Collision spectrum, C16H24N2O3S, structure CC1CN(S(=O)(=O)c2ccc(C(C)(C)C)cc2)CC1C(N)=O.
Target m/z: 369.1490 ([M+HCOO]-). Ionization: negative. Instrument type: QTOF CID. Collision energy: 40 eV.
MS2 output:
over 30%:
197.0652 [C10H13O2S-]; 280.1352 [C15H22NO2S-]; 280.1450
5 to 30%:
98.0630 [C5H8NO-]; 197.0576; 212.0765 [C10H14NO2S-]; 323.1401
up to 5%:
212.0863
Ion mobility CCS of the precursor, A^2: 184.3
